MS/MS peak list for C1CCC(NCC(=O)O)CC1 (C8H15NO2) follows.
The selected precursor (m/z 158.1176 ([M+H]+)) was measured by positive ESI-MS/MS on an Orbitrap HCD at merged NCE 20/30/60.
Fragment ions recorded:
(55.0540, 100) [C4H7+]
(76.0390, 98) [C2H6NO2+]
(83.0852, 74) [C6H11+]
(80.0243, 38)
(158.1175, 38) [C8H16NO2+]
